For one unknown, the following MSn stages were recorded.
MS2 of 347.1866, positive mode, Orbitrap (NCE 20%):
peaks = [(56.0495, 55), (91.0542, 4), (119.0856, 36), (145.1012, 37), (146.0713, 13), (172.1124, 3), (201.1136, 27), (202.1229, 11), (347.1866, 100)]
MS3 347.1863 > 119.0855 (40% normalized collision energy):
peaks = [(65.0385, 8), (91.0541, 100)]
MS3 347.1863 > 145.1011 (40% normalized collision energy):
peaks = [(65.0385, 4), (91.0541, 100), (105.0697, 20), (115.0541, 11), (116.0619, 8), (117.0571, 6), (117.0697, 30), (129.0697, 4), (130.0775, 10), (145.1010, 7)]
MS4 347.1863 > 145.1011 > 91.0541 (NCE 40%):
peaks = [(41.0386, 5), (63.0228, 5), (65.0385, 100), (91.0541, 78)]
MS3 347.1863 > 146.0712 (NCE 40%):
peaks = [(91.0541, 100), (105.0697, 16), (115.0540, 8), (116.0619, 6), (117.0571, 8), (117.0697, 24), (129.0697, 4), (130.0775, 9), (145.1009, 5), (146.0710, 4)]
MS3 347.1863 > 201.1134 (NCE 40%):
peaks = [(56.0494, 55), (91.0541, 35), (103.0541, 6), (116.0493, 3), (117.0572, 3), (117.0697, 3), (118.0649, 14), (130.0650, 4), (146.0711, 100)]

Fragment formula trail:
C21H23N4O+ -(C12H12N4O)-> C9H11+
C21H23N4O+ -(C13H15NO)-> C8H8N3+
C21H23N4O+ -(C10H10O)-> C11H13N4+
{"adduct": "[M+H]+", "formula": "C21H22N4O", "smiles": "CCC(C(=O)N1CC(n2cc(-c3ccccc3)nn2)C1)c1ccccc1"}
